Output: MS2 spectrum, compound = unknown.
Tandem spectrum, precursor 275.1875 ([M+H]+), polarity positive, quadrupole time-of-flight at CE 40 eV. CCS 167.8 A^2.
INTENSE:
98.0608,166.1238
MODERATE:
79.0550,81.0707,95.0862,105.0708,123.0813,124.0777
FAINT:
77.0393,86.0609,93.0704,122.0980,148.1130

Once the [M+H]+ adduct is accounted for, M = 275.1875 - 1.0073 = 274.1802 Da.
For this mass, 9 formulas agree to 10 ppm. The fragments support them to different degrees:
C12H23FN4O2 -1.0 ppm, 96%
C13H27N2O2P -2.9 ppm, 96%
C15H22N4O +3.1 ppm, 100%
C8H19FN10 +8.8 ppm, 100%
In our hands C15H22N4O and C8H19FN10 covered the product ions equally; we went with C15H22N4O (+3.1 ppm, RDBE 7).
Interpretation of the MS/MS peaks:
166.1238 C10H16NO+, loss of C5H7N3
124.0777 C7H10NO+, loss of C8H13N3
123.0813 C8H11O+, loss of C7H12N4
122.0980 C8H12N+, loss of C7H11N3O
105.0708 C8H9+, loss of C7H14N4O
98.0608 C5H8NO+, loss of C10H15N3
95.0862 C7H11+, loss of C8H12N4O
81.0707 C6H9+, loss of C9H14N4O
79.0550 C6H7+, loss of C9H16N4O
Cleavage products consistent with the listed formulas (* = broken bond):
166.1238 *CCNC(=O)C1CC12CCCC2
123.0813 *C(=O)C1CC12CCCC2
95.0862 *C1CC12CCCC2
81.0707 *CC1(*)CCCC1
Structure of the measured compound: N-[2-(3-cyclopropyl-4H-1,2,4-triazol-4-yl)ethyl]spiro[2.4]heptane-1-carboxamide, C15H22N4O, O=C(NCCn1cnnc1C1CC1)C1CC12CCCC2.
